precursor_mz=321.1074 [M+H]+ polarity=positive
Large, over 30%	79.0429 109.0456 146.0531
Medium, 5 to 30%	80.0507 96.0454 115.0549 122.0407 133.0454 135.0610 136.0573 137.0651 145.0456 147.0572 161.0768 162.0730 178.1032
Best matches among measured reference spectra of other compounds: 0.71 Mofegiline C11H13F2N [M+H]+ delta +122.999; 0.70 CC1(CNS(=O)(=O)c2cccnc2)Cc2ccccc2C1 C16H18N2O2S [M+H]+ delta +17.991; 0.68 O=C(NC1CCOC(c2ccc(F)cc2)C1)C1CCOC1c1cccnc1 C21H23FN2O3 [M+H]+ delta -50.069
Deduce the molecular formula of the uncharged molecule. C16H17FN2O2S
Functional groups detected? sulfonamide; benzene ring; pyridine; pyrrolidine; aryl fluoride
Structure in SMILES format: CC1CC(c2ccc(F)cc2)CN1S(=O)(=O)c1cccnc1
Which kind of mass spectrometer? Bruker timsTOF Pro 2
Energy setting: 60 eV
Collision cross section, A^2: 178.3
